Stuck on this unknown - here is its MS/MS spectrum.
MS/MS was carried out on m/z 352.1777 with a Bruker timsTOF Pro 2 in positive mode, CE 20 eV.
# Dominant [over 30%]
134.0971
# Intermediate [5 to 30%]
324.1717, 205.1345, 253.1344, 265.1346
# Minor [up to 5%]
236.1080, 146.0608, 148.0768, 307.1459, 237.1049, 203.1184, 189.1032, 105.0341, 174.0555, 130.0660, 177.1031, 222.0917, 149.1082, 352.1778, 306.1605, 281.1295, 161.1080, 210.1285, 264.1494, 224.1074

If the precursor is [M+H]+, then M = 352.1777 - 1.0073 = 351.1704 Da.
Only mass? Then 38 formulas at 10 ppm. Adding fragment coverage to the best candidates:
C10H23FN9O2P +2.2 ppm, 98%
C19H21N5O2 +2.6 ppm, 100%
C14H22ClN9 +5.0 ppm, 96%
C14H21F4N5O +6.3 ppm, 94%
C17H20F3N5 +9.5 ppm, 90%
Best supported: C19H21N5O2, mass error +2.6 ppm, RDBE 12.
Interpretation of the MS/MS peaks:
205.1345 C12H17N2O+, loss of C7H5N3O
146.0608 C9H8NO+, loss of C10H14N4O
134.0971 C9H12N+, loss of C10H10N4O2
Each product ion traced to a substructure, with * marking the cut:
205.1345 *CCC(=O)NCc1cccc(N(C)C)c1
146.0608 *CC(=O)NCc1cccc(*)c1
134.0971 *Cc1cccc(N(C)C)c1
Output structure CN(C)c1cccc(CNC(=O)CCn2nnc3ccccc3c2=O)c1, formula C19H21N5O2.
Isomers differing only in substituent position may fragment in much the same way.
